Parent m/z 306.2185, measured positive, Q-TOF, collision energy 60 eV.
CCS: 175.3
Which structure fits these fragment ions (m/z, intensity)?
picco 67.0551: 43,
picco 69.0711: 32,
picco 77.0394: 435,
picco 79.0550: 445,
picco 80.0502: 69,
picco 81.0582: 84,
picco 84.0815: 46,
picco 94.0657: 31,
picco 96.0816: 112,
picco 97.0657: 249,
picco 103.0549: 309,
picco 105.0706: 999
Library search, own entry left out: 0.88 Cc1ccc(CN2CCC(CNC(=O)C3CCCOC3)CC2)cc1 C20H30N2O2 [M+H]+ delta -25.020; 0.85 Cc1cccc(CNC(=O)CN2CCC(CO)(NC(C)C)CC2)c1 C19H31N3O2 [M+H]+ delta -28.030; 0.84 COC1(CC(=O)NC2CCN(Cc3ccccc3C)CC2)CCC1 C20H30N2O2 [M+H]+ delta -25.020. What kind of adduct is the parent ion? [M+H]+. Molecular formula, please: C17H27N3O2. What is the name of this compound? 3-ethyl-1-({4-[(1-phenylethyl)amino]oxan-4-yl}methyl)urea. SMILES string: CCNC(=O)NCC1(NC(C)c2ccccc2)CCOCC1.
